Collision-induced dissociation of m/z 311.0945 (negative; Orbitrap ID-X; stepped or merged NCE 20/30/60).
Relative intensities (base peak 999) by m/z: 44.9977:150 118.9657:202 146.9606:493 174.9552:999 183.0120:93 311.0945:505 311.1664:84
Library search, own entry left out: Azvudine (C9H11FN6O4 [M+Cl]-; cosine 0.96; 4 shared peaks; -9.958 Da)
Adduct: [M-H]-
Monoisotopic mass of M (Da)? 312.1029
State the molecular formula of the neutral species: C18H17ClN2O
